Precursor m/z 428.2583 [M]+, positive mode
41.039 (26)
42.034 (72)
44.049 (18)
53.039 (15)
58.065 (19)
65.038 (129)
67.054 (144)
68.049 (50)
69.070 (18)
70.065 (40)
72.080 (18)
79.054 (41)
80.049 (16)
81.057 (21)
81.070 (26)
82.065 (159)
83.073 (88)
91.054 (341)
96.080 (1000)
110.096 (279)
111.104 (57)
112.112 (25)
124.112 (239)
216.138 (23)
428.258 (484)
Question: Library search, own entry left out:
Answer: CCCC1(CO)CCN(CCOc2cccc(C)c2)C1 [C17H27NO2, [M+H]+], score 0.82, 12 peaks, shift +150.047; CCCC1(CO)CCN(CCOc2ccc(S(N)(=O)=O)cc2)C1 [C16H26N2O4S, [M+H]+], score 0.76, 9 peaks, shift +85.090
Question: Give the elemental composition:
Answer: C29H34NO2+
Question: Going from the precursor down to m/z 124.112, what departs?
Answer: C21H20O2
Question: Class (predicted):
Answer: Diphenylmethanes
Question: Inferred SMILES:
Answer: OC(c1ccccc1)(c1ccccc1)C12CC[N+](CCOCc3ccccc3)(CC1)CC2
Question: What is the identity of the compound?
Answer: Umeclidinium
Question: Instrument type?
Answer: Orbitrap ID-X, MSn scans merged into one pseudo-MS2
Question: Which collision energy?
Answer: NCE 20/40/60 merged
